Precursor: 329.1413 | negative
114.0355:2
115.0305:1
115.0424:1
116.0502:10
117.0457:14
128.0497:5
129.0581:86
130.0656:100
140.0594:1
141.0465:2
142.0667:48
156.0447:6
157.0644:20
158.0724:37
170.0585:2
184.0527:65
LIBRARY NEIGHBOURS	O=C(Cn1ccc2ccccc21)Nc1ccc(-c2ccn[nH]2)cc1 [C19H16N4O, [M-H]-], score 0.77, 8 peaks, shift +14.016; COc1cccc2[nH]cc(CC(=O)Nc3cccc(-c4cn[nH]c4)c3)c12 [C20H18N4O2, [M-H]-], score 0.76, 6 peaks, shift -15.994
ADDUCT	[M-H]-
CANDIDATE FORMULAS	C10H27N4O4PS (-1.5 ppm), C20H18N4O (+1.6 ppm), C10H19FN10S (-4.0 ppm), C17H24F2O2S (+6.3 ppm); 50 CHNOPSFCl formulas within 10 ppm
FORMULA	C20H18N4O
SMILES	Cc1cc2ccccc2n1CC(=O)Nc1ccc(-c2cc[nH]n2)cc1
NAME	2-(2-methyl-1H-indol-1-yl)-N-[4-(1H-pyrazol-3-yl)phenyl]acetamide
INSTRUMENT	Bruker timsTOF Pro 2
COLLISION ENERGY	60 eV
CCS	188.2
